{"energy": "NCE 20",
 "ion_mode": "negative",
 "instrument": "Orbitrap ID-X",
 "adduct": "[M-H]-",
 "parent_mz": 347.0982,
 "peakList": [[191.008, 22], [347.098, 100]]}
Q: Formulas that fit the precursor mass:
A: C16H17FN4O2S (-0.4 ppm), C20H22Cl2O (+2.0 ppm), C11H18ClFN8S (+2.0 ppm), C10H20Cl2F2N6O (+3.2 ppm), C11H12N10O4 (+3.4 ppm); 48 CHNOPSFCl formulas within 5 ppm
Q: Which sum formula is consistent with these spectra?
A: C16H17FN4O2S
Q: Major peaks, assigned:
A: 191.008 C9H4FN2S-
Q: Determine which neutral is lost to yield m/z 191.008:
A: C7H12N2O2
Q: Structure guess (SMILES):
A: CN(C)CCCN(C(=O)c1ccno1)c1nc2ccc(F)cc2s1
